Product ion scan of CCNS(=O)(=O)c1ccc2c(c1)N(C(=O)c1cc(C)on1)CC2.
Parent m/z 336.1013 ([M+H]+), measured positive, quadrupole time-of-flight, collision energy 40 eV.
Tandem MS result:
strong (>30%): 212.0589 [C12H8N2O2+]
medium (5-30%): 110.0242 [C5H4NO2+] 116.0501 [C8H6N+] 117.0579 [C8H7N+] 118.0657 [C8H8N+] 129.0704 130.0661 [C9H8N+] 131.0613 154.0659 155.0658 156.0687 156.0817 157.0771 [C10H9N2+] 168.0690 171.0926 [C11H11N2+] 181.0772 [C12H9N2+] 182.0841 184.0636 185.0715 [C11H9N2O+] 199.0874 [C12H11N2O+]
